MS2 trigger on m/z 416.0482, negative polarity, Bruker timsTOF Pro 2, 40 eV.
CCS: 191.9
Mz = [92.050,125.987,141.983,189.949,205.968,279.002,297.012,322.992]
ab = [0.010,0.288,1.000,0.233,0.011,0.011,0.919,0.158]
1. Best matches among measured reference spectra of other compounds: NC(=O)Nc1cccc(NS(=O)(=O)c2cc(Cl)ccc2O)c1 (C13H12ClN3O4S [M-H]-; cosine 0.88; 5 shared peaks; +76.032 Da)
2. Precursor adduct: [M-H]-
3. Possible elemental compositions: C19H16ClN3O4S (+1.1 ppm), C16H14ClF2N3O6 (+3.7 ppm), C15H17F5NO3PS (-7.7 ppm); 253 CHNOPSFCl formulas within 10 ppm
4. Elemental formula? C19H16ClN3O4S
5. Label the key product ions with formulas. 297.012 C12H10ClN2O3S-
6. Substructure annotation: phenol, aniline nitrogen, sulfonamide, urea, benzene ring, aryl chloride
7. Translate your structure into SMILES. c1cc(Cl)c(O)c(S(=O)(=O)Nc2cccc(NC(=O)Nc3ccccc3)c2)c1
